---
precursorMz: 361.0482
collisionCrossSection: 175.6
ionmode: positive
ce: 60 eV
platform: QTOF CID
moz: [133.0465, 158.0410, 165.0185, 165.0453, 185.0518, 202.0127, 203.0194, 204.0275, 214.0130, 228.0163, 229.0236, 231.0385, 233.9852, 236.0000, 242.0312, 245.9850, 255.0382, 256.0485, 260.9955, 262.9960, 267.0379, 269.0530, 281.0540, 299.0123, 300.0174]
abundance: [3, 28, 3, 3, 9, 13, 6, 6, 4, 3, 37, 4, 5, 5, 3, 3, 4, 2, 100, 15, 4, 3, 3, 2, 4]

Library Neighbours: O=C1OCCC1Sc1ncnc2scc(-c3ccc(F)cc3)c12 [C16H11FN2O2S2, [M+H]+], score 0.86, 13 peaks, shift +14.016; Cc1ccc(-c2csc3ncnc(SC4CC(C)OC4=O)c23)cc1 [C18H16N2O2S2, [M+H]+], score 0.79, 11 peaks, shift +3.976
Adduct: [M+H]+
Neutral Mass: 360.0402
Candidate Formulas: C17H13FN2O2S2 (+1.9 ppm), C8H12Cl2F2N8O2 (-5.3 ppm), C12H13F5N2OS2 (+5.5 ppm), C10H15F6O3PS (+7.1 ppm), C12H12N2O11 (-8.8 ppm); 165 CHNOPSFCl formulas within 10 ppm
Formula: C17H13FN2O2S2
Fragments: 260.9955 C12H6FN2S2+, 231.0385 C12H8FN2S+, 229.0236 C12H6FN2S+, 214.0130 C12H5FNS+
Smiles: CC1CC(Sc2ncnc3scc(-c4ccc(F)cc4)c23)C(=O)O1
